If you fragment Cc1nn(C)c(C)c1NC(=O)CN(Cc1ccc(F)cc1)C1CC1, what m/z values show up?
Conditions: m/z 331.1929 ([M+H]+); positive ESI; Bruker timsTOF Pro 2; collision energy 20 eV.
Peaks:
Peak: 109.0450 / 999
Peak: 126.1029 / 102
Peak: 149.0763 / 40
Peak: 152.0822 / 90
Peak: 164.1184 / 38
Peak: 166.0979 / 23
Peak: 178.1030 / 176
Peak: 180.1177 / 32
Peak: 193.1088 / 29
Peak: 221.1401 / 90
Peak: 331.1935 / 854
CCS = 178.1
